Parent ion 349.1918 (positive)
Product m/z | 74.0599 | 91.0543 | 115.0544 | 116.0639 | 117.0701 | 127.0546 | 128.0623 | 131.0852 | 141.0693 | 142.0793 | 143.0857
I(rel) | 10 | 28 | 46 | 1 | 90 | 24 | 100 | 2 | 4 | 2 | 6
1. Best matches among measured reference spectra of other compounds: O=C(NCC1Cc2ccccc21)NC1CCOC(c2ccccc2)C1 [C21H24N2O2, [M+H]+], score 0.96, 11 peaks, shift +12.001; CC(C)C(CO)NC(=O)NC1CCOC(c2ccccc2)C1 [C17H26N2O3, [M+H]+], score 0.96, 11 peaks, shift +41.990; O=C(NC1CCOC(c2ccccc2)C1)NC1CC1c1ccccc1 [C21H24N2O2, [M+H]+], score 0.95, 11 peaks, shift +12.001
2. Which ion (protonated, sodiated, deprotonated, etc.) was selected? [M+H]+
3. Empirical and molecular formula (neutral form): C22H24N2O2
4. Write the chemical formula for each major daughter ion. 128.0623 C10H8+; 127.0546 C10H7+; 117.0701 C9H9+; 115.0544 C9H7+; 91.0543 C7H7+
5. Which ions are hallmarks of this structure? 91.0543 = benzyl/tropylium
6. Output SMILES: O=C(NC1CCOC(c2ccccc2)C1)NC1C2Cc3ccccc3C21
7. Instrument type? Bruker timsTOF Pro 2
8. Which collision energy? 60 eV
9. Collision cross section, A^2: 186.2
